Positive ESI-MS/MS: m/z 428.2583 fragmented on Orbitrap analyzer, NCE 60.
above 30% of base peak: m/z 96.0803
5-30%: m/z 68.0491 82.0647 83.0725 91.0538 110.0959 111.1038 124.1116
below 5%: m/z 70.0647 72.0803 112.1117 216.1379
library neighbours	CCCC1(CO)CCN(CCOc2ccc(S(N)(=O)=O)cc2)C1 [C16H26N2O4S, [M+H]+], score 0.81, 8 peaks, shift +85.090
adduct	[M]+
formula	C29H34NO2+
precursor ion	C29H34NO2+
class	Benzene and substituted derivatives / Diphenylmethanes
smiles	OC(c1ccccc1)(c1ccccc1)C12CC[N+](CCOCc3ccccc3)(CC1)CC2
name	Umeclidinium
